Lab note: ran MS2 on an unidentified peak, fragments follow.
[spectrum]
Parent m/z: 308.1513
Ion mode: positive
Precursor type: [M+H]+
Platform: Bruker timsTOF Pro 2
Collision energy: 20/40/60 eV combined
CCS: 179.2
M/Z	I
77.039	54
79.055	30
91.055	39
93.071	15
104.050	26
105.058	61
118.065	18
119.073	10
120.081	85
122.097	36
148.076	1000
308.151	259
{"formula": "C17H17N5O", "smiles": "CN(C)c1ccc(C(=O)Nc2cccc(-c3nnc[nH]3)c2)cc1", "name": "4-(dimethylamino)-N-[3-(4H-1,2,4-triazol-3-yl)phenyl]benzamide"}
